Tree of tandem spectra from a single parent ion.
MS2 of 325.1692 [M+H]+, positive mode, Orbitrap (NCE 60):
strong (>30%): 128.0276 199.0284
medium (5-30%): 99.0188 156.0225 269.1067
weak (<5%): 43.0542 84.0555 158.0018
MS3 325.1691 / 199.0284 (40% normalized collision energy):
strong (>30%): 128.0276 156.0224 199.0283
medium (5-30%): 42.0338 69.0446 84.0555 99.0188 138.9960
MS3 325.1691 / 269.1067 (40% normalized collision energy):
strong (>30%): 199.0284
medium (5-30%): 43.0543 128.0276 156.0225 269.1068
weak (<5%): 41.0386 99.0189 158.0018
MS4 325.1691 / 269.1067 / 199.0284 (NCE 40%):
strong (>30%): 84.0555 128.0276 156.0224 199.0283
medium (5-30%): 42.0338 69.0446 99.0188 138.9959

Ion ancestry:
C15H25N4O2S+, minus C9H18 gives C6H7N4O2S+
C15H25N4O2S+, minus C4H8 gives C11H17N4O2S+, minus C5H10 gives C6H7N4O2S+
FORMULA: C15H24N4O2S
SMILES: CCCCCn1c(SC(C)CC)nc2c1c(=O)[nH]c(=O)n2C
